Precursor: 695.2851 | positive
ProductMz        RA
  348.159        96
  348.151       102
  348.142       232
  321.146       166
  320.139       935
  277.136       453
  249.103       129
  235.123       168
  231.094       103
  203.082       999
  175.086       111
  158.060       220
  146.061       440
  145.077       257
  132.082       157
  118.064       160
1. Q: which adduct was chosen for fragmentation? [2M+H]+
2. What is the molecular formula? C19H17N5O2
3. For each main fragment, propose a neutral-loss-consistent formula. 158.060 C10H8NO+; 146.061 C9H8NO+; 145.077 C9H9N2+; 132.082 C9H10N+; 118.064 C8H8N+
4. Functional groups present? amide; lactam; benzene ring
5. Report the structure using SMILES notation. Cc1cccc(-n2cc(C(=O)N3CCNC(=O)c4ccccc43)nn2)c1
6. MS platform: Bruker timsTOF Pro 2
7. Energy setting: 60 eV
8. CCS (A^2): 253.3
